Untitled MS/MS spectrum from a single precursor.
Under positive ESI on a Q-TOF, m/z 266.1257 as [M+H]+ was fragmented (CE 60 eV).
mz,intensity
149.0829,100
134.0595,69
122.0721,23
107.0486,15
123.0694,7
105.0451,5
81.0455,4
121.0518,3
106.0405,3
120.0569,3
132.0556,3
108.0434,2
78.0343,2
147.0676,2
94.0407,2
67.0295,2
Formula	C11H15N5O3
Smiles	CCc1nn(C)c2[nH]nc(NC(=O)C(C)C(=O)O)c12
